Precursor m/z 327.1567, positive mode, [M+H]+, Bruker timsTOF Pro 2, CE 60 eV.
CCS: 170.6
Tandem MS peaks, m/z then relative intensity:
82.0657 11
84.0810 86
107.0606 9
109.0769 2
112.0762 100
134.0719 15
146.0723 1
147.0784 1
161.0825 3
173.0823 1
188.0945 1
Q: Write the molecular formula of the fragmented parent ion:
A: C16H19N6O2+
Q: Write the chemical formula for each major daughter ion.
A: 134.0719 C7H8N3+; 112.0762 C6H10NO+; 107.0606 C6H7N2+; 84.0810 C5H10N+; 82.0657 C5H8N+
Q: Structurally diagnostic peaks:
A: 84.0810 = tetrahydropyridinium (piperidine type)
Q: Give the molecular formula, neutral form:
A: C16H18N6O2
Q: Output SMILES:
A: Cc1cc(C)n2ncc(-c3noc(C4CCCC(=O)N4C)n3)c2n1
Q: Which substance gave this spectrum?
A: 6-(3-{5,7-dimethylpyrazolo[1,5-a]pyrimidin-3-yl}-1,2,4-oxadiazol-5-yl)-1-methylpiperidin-2-one
